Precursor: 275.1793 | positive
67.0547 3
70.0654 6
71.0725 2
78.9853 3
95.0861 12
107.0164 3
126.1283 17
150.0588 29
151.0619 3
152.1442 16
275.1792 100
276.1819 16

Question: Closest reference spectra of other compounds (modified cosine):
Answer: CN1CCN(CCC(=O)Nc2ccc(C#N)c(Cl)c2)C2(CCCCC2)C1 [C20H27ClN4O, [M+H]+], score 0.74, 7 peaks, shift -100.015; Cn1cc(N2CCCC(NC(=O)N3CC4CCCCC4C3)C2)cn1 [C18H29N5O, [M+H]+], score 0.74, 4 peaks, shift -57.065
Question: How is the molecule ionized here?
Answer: [M+H]+
Question: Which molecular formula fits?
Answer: C13H26N2O2S
Question: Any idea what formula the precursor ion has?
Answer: C13H27N2O2S+
Question: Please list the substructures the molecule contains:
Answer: sulfone, tertiary amine, piperazine
Question: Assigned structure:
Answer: CN1CCN(CCS(C)(=O)=O)C2(CCCCC2)C1
Question: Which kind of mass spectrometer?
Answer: Bruker timsTOF Pro 2
Question: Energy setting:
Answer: 20/40/60 eV combined
Question: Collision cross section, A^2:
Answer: 157.8
